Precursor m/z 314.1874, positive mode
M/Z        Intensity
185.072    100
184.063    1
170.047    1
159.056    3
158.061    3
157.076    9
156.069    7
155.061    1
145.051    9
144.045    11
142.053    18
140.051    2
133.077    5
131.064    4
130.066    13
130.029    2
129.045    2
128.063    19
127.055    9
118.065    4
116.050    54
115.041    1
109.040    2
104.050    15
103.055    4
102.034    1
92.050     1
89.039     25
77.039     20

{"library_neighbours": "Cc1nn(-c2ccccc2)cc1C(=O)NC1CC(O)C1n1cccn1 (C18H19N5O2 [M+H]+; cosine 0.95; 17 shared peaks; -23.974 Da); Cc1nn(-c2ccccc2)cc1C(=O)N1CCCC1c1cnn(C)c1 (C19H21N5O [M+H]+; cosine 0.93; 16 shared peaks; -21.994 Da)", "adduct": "[M+H]+", "neutral_mass": "313.1790", "candidate_formulas": "C15H24FN3O3 (-0.1 ppm), C18H23N3O2 (+3.5 ppm), C13H24ClN7 (+6.2 ppm); 26 CHNOPSFCl formulas within 10 ppm", "formula": "C18H23N3O2", "fragments": "185.072 C11H9N2O+, 142.053 C9H6N2+, 77.039 C6H5+", "diagnostic_ions": "77.039 = phenyl", "groups": "amide; benzene ring; pyrazole", "name": "N-[(5,5-dimethyloxolan-2-yl)methyl]-3-methyl-1-phenyl-1H-pyrazole-4-carboxamide", "smiles": "Cc1nn(-c2ccccc2)cc1C(=O)NCC1CCC(C)(C)O1", "instrument": "Bruker timsTOF Pro 2", "collision_energy": "60 eV", "ccs": "182.4"}
